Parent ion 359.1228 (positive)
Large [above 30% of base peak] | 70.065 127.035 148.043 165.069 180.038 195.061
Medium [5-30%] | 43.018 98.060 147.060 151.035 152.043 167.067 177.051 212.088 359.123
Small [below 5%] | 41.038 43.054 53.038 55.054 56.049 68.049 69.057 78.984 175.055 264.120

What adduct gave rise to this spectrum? [M+H]+. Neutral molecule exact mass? 358.1163. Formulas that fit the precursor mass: C16H20F2N2O3S (-2.1 ppm), C17H21F2O4P (+2.7 ppm), C8H19ClF4N6O3 (+3.3 ppm), C9H20F2N8OS2 (-4.0 ppm); 48 CHNOPSFCl formulas within 5 ppm. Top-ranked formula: C16H20F2N2O3S. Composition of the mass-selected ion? C16H21F2N2O3S+. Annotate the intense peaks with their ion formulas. 195.061 C11H9F2O+; 180.038 C10H6F2O+; 165.069 C5H13N2O2S+; 127.035 C7H5F2+; 70.065 C4H8N+. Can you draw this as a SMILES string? Fc1ccc(C2(C)CC2C(=O)NC2CC(NS(C)(=O)=O)C2)cc1F. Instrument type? Orbitrap ID-X. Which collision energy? merged NCE 20/30/60.
